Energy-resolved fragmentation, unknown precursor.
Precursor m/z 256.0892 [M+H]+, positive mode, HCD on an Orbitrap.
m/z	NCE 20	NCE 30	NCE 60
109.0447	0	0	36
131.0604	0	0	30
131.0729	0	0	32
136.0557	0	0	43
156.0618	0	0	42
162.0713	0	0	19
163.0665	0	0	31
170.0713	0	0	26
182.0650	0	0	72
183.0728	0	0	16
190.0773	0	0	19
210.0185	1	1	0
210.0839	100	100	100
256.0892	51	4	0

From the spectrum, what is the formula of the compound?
C11H11F2N3O2
Report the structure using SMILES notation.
Cc1cc(C(F)F)c2c(C)nn(CC(=O)O)c2n1
